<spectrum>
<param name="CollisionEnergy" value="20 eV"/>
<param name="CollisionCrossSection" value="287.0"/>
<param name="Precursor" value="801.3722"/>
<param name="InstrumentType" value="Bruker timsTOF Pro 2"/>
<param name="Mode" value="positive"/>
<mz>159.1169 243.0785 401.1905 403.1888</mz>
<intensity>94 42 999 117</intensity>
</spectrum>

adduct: [2M+H]+
formula: C22H28N2O3S
smiles: Cc1ccc(S(=O)(=O)N(C)C)cc1C(=O)NC(C)c1ccc2c(c1)CCCC2
